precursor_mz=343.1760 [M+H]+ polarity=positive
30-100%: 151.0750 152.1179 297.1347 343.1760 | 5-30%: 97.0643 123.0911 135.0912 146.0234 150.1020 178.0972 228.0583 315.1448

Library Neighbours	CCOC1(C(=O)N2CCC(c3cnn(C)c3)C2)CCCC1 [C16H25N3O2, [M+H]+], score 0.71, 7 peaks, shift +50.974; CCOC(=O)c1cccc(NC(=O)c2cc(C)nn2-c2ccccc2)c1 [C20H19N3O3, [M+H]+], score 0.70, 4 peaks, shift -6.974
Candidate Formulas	C18H22N4O3 (-1.4 ppm), C10H24ClFN8O2 (-2.2 ppm), C11H19FN10O2 (+3.1 ppm), C11H27FN6OS2 (+4.5 ppm); 25 CHNOPSFCl formulas within 5 ppm
Formula	C18H22N4O3
Fragments	297.1347 C16H17N4O2+; 178.0972 C9H12N3O+; 152.1179 C8H14N3+; 151.0750 C9H11O2+; 150.1020 C8H12N3+; 146.0234 C8H4NO2+; 135.0912 C8H11N2+; 123.0911 C7H11N2+
Neutral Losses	C2H6O (ethanol) to 297.1347
Smiles	CCOC(=O)c1ccc(NC(=O)N2CCC(c3cnn(C)c3)C2)cc1
Instrument	Orbitrap ID-X
Collision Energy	NCE 20%
